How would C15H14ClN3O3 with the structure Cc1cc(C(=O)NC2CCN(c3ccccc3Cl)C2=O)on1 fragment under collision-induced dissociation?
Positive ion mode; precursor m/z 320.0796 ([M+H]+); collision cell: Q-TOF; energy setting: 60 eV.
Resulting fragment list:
(140.027, 1.000) / (77.039, 0.332) / (130.066, 0.307) / (138.011, 0.247) / (111.000, 0.213) / (104.050, 0.072) / (105.057, 0.060) / (117.058, 0.028) / (82.029, 0.026) / (75.023, 0.022)
CCS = 171.8
